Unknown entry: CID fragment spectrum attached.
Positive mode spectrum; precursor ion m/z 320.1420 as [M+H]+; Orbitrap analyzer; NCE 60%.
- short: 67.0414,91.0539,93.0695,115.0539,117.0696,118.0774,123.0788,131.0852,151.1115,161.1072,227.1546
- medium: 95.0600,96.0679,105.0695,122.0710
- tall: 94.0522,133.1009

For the [M+H]+ case the neutral comes to 320.1420 - 1.0073 = 319.1347 Da.
Got 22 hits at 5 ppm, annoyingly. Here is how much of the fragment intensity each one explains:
C13H19F2N3O4 +1.1 ppm, 100%
C16H21N3O2S -2.3 ppm, 98%
C9H18FN9OS +2.6 ppm, 98%
C16H18FN3O3 +4.7 ppm, 98%
Explained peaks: C16H21N3O2S ties C13H19F2N3O4. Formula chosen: C16H21N3O2S (-2.3 ppm, RDBE 8).
Subformula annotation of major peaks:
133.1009 C10H13+, loss of C6H9N3O2S
122.0710 C6H8N3+, loss of C10H14O2S
96.0679 C5H8N2+, loss of C11H14NO2S
95.0600 C5H7N2+, loss of C11H15NO2S
94.0522 C5H6N2+, loss of C11H16NO2S
Fragment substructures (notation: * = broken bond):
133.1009 *c1c(C)c(C)cc(C)c1C
122.0710 *N1CCc2nc[nH]c2C1
The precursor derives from 5-(2,3,5,6-TETRAMETHYLBENZENESULFONYL)-1H,4H,5H,6H,7H-IMIDAZO[4,5-C]PYRIDINE (C16H21N3O2S), SMILES Cc1cc(C)c(C)c(S(=O)(=O)N2CCc3nc[nH]c3C2)c1C.
